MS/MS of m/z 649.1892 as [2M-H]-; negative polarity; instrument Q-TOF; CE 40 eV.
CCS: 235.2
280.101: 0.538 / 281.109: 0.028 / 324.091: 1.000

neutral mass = 325.0984
formula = C15H19NO5S
precursor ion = C30H37N2O10S2-
smiles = O=C(O)C1CCCN(S(=O)(=O)c2ccc3c(c2)CCCO3)C1
